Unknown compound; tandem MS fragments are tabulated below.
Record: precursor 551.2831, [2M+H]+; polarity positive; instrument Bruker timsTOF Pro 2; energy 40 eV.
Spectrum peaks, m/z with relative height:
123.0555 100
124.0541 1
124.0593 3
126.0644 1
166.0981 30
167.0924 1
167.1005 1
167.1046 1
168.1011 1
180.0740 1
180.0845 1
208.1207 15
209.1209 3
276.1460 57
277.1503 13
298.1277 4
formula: C13H17N5O2
name: N-[(5-cyclopropyl-1,2,4-oxadiazol-3-yl)methyl]-N,1,4-trimethyl-1H-pyrazole-3-carboxamide
smiles: Cc1cn(C)nc1C(=O)N(C)Cc1noc(C2CC2)n1
